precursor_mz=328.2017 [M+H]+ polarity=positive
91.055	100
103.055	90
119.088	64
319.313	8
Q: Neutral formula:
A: C19H25N3O2
Q: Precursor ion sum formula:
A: C19H26N3O2+
Q: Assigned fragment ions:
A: 103.055 C8H7+, 91.055 C7H7+
Q: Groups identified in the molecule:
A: amide, benzene ring, pyrazole
Q: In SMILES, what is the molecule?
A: Cc1cccc2c1OCCC2NC(=O)c1cc(C)n(C(C)(C)C)n1
Q: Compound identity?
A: 1-tert-butyl-5-methyl-N-[(4R)-8-methyl-3,4-dihydro-2H-1-benzopyran-4-yl]-1H-pyrazole-3-carboxamide
Q: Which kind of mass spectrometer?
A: Bruker timsTOF Pro 2
Q: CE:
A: 60 eV
Q: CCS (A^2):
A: 268.8
